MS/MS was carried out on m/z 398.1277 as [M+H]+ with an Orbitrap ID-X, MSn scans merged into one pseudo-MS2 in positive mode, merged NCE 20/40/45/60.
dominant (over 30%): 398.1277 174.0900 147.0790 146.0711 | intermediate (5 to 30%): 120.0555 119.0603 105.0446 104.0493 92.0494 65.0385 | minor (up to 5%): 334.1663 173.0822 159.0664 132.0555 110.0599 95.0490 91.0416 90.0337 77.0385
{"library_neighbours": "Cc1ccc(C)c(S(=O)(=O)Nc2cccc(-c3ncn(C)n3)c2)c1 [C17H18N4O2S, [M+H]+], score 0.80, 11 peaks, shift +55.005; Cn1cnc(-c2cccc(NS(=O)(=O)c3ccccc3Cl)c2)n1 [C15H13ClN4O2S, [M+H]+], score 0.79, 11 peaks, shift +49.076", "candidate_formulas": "C17H21F2N5S2 (-0.6 ppm), C19H19N5O3S (-1.1 ppm), C12H24F4N3O3PS (-2.0 ppm), C13H22Cl2FN7O2 (+2.1 ppm); 73 CHNOPSFCl formulas within 5 ppm", "formula": "C19H19N5O3S", "fragments": "174.0900 C9H10N4+; 159.0664 C8H7N4+; 146.0711 C8H8N3+; 104.0493 C7H6N+; 92.0494 C6H6N+", "smiles": "Cn1cnnc1-c1ccc(NS(=O)(=O)c2ccc(N3CCCC3=O)cc2)cc1"}
